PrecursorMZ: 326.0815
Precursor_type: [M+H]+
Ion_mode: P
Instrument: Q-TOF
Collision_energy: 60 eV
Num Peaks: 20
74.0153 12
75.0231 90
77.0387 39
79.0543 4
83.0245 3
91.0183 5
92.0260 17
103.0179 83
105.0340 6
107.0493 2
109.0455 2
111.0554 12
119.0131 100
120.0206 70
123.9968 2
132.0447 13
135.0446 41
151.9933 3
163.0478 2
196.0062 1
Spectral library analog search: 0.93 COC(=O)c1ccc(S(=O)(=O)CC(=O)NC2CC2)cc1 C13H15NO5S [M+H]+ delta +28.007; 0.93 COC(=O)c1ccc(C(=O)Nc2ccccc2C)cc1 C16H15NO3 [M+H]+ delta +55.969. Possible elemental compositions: C13H15N3O5S (+3.0 ppm), C6H15F4N7S2 (-7.5 ppm), C8H19ClF2N3O4P (-8.5 ppm), C12H14F3NO6 (-9.5 ppm); 76 CHNOPSFCl formulas within 10 ppm. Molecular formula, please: C13H15N3O5S. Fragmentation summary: 119.0131 C7H3O2+, 103.0179 C7H3O+, 75.0231 C6H3+. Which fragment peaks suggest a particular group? 105.0340 = benzoyl, 77.0387 = phenyl. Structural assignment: COC(=O)c1ccc(S(=O)(=O)NCCc2nc(C)no2)cc1.
